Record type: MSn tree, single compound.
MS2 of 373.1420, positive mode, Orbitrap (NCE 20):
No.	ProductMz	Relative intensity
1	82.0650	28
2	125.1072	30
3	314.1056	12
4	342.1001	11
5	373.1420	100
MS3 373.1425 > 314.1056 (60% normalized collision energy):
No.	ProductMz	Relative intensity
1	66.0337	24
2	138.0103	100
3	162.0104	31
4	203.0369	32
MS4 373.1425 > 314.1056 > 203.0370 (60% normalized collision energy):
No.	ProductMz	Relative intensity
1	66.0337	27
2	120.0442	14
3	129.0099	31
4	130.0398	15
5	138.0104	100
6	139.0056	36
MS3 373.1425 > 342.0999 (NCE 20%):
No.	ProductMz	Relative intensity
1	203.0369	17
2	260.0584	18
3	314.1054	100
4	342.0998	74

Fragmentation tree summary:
C19H22ClN4O2+ -(C2H5NO)-> C17H17ClN3O+ -(C6H9NO)-> C11H8ClN2+
C19H22ClN4O2+ -(CH5N)-> C18H17ClN3O2+
Question: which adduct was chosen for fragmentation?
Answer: [M+H]+
Question: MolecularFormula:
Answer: C19H21ClN4O2
Question: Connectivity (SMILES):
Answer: CNC(=O)C1CCN(C(=O)c2cc(C)nc(-c3ccc(Cl)cc3)n2)CC1
